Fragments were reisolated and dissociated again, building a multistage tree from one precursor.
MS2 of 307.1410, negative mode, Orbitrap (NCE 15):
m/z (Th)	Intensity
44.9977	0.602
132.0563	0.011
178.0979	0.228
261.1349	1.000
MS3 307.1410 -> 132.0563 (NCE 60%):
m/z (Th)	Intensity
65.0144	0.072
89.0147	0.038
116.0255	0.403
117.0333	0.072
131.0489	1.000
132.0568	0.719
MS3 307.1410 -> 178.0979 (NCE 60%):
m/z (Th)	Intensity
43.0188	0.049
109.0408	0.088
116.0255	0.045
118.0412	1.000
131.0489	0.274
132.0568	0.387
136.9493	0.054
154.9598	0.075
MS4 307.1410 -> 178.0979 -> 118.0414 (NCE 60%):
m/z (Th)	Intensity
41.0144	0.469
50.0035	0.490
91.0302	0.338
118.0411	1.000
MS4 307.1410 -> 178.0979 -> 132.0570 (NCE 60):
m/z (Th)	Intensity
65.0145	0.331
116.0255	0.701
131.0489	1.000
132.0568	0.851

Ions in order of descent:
C14H19N4O4- -(C7H13NO4)-> C7H6N3-
C14H19N4O4- -(C5H7NO3)-> C9H12N3O- -(C3H8O)-> C6H4N3-
C14H19N4O4- -(C5H7NO3)-> C9H12N3O- -(C2H6O)-> C7H6N3-
Q: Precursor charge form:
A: [M+HCOO]-
Q: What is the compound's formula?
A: C13H18N4O2
Q: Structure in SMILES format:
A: C1CC1NC(=O)Nc1cccnc1N1CCOCC1
